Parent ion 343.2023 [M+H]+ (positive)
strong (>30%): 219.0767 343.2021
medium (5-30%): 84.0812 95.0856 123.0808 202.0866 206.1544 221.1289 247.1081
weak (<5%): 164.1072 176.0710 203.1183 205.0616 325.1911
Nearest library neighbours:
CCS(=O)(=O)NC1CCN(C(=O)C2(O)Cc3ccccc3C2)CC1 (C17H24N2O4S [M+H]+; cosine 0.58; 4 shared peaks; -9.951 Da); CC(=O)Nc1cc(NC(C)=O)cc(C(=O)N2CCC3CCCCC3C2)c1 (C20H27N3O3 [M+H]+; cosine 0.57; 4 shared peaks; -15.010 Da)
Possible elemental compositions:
C13H32ClN4O2P (-0.3 ppm), C12H28ClFN6O2 (+1.1 ppm), C11H28FN6O3P (+1.7 ppm), C20H26N2O3 (+2.0 ppm), C17H33ClF2S (-2.7 ppm); 40 CHNOPSFCl formulas within 10 ppm
What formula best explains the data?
C20H26N2O3
Annotate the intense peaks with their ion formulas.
247.1081 C13H15N2O3+, 221.1289 C12H17N2O2+, 219.0767 C11H11N2O3+, 95.0856 C7H11+, 84.0812 C5H10N+
Please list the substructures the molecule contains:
carboxylic acid, amide, aniline nitrogen, benzene ring, piperidine
Translate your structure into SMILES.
O=C(O)c1cccc(NC2CCN(C(=O)C(C3CC3)C3CC3)CC2)c1
Instrument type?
Bruker timsTOF Pro 2
Energy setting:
20 eV
Collision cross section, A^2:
188.0
